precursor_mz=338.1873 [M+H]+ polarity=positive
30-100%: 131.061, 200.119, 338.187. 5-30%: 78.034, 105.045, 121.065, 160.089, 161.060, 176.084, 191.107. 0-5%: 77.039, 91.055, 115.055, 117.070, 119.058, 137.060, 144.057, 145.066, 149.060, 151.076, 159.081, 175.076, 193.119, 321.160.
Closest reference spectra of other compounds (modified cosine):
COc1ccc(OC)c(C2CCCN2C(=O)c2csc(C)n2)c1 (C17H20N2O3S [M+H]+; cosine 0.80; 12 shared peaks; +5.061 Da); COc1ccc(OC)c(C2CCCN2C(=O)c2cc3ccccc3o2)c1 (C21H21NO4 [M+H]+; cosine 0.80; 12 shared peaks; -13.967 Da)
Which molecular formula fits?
C20H23N3O2
Compute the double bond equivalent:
11
Resolved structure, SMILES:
COc1ccc(C2CCCN2Cc2cn3ccccc3n2)c(OC)c1
Identify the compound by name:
2-(2,4-dimethoxyphenyl)-1-({imidazo[1,2-a]pyridin-2-yl}methyl)pyrrolidine
Instrument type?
Bruker timsTOF Pro 2
Energy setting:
20/40/60 eV combined
Collision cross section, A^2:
181.0
